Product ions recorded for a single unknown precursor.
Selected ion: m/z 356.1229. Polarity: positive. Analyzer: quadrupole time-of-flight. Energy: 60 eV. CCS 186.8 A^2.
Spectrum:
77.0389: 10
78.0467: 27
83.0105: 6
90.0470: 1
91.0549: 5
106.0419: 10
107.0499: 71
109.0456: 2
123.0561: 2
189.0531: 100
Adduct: [M+H]+. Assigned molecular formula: C16H16F3N3O3. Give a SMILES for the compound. Cc1nc(C(=O)NCc2ccc(OCC(F)(F)F)cc2)c(=O)[nH]c1C.
